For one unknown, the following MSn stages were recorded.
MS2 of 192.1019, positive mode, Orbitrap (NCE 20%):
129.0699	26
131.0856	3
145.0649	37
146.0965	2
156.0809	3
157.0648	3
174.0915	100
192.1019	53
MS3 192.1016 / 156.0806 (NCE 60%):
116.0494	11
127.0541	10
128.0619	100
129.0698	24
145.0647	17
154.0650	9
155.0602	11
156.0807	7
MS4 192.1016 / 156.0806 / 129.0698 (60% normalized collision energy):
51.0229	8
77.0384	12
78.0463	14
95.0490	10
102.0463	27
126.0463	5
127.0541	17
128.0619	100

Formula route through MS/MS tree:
C11H14NO2+, minus H4O2 gives C11H10N+, minus CHN gives C10H9+
ADDUCT: [M+H]+
FORMULA: C11H13NO2
SMILES: O=C(O)C1CNCC1c1ccccc1
NAME: (3S,4R)-4-phenylpyrrolidine-3-carboxylic acid
